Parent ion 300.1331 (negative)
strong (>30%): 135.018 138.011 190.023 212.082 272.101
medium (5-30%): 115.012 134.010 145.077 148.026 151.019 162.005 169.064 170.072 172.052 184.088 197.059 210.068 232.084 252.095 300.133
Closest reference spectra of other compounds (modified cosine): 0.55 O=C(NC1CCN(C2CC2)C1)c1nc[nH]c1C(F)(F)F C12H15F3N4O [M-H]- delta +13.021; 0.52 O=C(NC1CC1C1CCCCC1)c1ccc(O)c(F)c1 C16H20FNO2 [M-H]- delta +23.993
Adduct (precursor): [M-H]-
Mass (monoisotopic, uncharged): 301.1402
Which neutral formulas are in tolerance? C9H24N3O6P (+0.3 ppm), C14H18F3N3O (+0.6 ppm), C16H22ClF2N (-1.7 ppm), C14H21F2N3S (-6.8 ppm); 28 CHNOPSFCl formulas within 10 ppm
Neutral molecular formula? C14H18F3N3O
Which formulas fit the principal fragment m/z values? 272.101 C12H13F3N3O-; 252.095 C12H12F2N3O-; 190.023 C6H3F3N3O-; 138.011 C5HFN3O-; 135.018 C4H2F3N2-
Annotated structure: CC(C)C1N(C(=O)c2nc[nH]c2C(F)(F)F)CC12CCC2
Molecule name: 1-(propan-2-yl)-2-[5-(trifluoromethyl)-1H-imidazole-4-carbonyl]-2-azaspiro[3.3]heptane
Instrument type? Bruker timsTOF Pro 2
Which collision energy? 40 eV
Collision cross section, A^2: 168.1
